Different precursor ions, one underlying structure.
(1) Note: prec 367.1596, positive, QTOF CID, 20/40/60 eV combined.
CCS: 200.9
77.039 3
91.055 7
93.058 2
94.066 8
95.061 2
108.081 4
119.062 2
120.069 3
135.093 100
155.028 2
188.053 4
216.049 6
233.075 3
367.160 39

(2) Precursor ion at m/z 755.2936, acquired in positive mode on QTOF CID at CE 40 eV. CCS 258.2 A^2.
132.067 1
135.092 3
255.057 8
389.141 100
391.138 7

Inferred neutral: 366.1523 from 367.1596 as [M+H]+, 366.1522 from 755.2936 as [2M+Na]+
formula: C20H22N4OS
fragments: from the [M+H]+ precursor, 216.049 C12H10NOS+; 188.053 C11H10NS+; 135.093 C8H11N2+; 94.066 C6H8N+; 91.055 C7H7+
smiles: Cc1nc(Cc2ccccc2)sc1C(=O)NC1CCCc2nn(C)cc21
